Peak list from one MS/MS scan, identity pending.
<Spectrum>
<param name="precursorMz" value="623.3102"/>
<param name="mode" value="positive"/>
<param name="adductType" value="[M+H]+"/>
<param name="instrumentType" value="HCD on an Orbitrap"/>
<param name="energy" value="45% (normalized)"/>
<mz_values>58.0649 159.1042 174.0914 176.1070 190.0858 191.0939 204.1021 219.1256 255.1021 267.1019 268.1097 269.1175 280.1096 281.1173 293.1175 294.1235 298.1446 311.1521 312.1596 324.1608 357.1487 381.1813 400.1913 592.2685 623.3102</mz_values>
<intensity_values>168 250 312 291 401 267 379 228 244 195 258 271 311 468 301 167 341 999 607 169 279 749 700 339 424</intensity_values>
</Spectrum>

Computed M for [M+H]+: 623.3102 - 1.0073 = 622.3029
273 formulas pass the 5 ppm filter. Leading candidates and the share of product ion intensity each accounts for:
C31H39FN8O5 +0.3 ppm, 100%
C32H43N6O5P -0.5 ppm, 100%
C28H44Cl2N10O2 +0.6 ppm, 100%
C33H43ClN6O4 -0.8 ppm, 100%
C38H42N2O6 -2.2 ppm, 98%
Equal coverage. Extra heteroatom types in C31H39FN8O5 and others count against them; C38H42N2O6 stands (-2.2 ppm, RDBE 19).
Explaining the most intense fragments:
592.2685 C37H38NO6+, loss of methylamine (CH5N)
58.0649 C3H8N+, loss of C35H35NO6
Into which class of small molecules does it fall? Organic oxygen compounds > Organooxygen compounds
Taxa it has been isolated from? Stephania cephalantha, Stephania rotunda and 23 more
The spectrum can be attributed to Cycleanine, C38H42N2O6, c12c3cc(OC)c(OC)c1Oc1ccc(cc1)CC1c4c(cc(OC)c(OC)c4Oc4ccc(cc4)CC2N(C)CC3)CCN1C.
